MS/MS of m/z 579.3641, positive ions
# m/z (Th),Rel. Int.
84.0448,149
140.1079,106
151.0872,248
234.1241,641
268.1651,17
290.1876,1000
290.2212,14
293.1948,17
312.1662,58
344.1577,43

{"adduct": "[2M+H]+", "formula": "C16H23N3O2", "fragments": "290.1876 C16H24N3O2+; 234.1241 C12H16N3O2+; 151.0872 C8H11N2O+; 140.1079 C8H14NO+; 84.0448 C4H6NO+", "smiles": "CCc1cncc(C(=O)NC2CC(=O)N(C(C)(C)C)C2)c1", "instrument": "Bruker timsTOF Pro 2", "collision_energy": "stepped 20/40/60 eV", "ccs": "241.1"}
